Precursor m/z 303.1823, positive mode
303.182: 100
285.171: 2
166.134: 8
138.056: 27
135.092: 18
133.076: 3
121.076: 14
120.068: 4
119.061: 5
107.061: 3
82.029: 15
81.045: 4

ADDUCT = [M+H]+
CANDIDATE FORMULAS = C9H22N10S (+0.2 ppm), C16H22N4O2 (+2.5 ppm), C14H27N2O3P (-3.0 ppm), C13H26N4O2S (-8.7 ppm); 16 CHNOPSFCl formulas within 10 ppm
FORMULA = C16H22N4O2
SMILES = CCc1onc(C)c1C(=O)N(C)CC1CCn2ccnc2C1
INSTRUMENT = Bruker timsTOF Pro 2
COLLISION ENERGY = 20/40/60 eV combined
CCS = 172.7
